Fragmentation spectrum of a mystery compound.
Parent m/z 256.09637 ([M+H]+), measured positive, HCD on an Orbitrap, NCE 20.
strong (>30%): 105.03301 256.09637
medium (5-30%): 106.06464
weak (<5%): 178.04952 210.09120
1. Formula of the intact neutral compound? C15H13NO3
2. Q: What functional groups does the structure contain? carboxylic acid; ketone; benzene ring
3. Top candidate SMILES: O=C(c1ccccc1)c1ccc2n1CCC2C(=O)O
4. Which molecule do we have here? Ketorolac
